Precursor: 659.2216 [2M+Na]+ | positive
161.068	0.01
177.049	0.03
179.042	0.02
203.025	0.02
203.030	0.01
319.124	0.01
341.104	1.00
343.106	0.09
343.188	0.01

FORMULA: C15H18N4O2S
PRECURSOR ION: C30H36N8NaO4S2+
SMILES: O=C(NCCOc1cccnc1)NC(c1nccs1)C1CC1
INSTRUMENT: Bruker timsTOF Pro 2
COLLISION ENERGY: 40 eV
CCS: 235.6
